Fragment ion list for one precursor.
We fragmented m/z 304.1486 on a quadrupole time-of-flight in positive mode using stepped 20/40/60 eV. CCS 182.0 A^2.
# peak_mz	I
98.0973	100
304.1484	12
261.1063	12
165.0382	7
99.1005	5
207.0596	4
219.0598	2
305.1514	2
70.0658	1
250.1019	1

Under [M+H]+, neutral M equals 304.1486 - 1.0073 = 303.1413 Da.
Q: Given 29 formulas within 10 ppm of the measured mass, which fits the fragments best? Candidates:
C8H23ClFN7S +1.7 ppm, 95%
C11H16F3N7 -2.0 ppm, 95%
C16H21N3OS +2.6 ppm, 95%
C16H21N3OS or C11H16F3N7? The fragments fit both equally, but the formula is C16H21N3OS (+2.6 ppm, RDBE 8).
Taking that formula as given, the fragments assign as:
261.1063 C14H17N2OS+, loss of C2H5N
207.0596 C10H11N2OS+, loss of C6H11N
98.0973 C6H12N+, loss of C10H10N2OS
Solution: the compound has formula C16H21N3OS and SMILES CN(Cc1nnc(-c2cc3c(s2)CCCC3)o1)CC1CC1.
